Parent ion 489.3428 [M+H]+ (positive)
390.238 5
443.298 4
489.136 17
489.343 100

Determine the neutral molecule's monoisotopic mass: 488.3363
Possible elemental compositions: C29H51Cl2F (+0.7 ppm), C27H44N4O4 (-1.5 ppm), C18H46FN8O4P (-1.7 ppm), C27H47ClF2N2O (+2.1 ppm), C30H46ClFN2 (+4.4 ppm); 32 CHNOPSFCl formulas within 5 ppm
Write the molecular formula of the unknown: C27H44N4O4
Best-matching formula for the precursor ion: C27H45N4O4+
Output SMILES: CCOC(=O)c1[nH]c(C)c(CCC(=O)N2CCCC(C(=O)NCCCN3CCCCCC3)C2)c1C
Instrument: Orbitrap ID-X
Energy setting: 20% (normalized)
